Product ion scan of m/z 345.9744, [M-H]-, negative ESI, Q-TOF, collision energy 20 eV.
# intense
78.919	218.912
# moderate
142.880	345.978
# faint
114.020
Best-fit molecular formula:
C12H14BrNO4S
Any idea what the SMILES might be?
C1(C(=O)O)C(C)CCN1S(=O)(=O)c1ccccc1Br
